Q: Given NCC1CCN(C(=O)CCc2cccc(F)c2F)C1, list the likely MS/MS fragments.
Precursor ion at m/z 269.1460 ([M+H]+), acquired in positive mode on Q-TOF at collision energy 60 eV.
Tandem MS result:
peak 74.015 / 29 C6H2+
peak 75.023 / 152 C6H3+
peak 82.066 / 25 C5H8N+
peak 84.081 / 272 C5H10N+
peak 91.054 / 151 C7H7+
peak 95.029 / 66 C6H4F+
peak 101.039 / 999 C8H5+
peak 101.108 / 27 C5H13N2+
peak 107.030 / 43 C7H4F+
peak 115.036 / 151 C6H5F2+
peak 119.029 / 46 C8H4F+
peak 121.045 / 224
peak 127.036 / 465 C7H5F2+
peak 129.045 / 55
peak 139.036 / 86 C8H5F2+
peak 141.051 / 360 C8H7F2+
CCS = 154.5
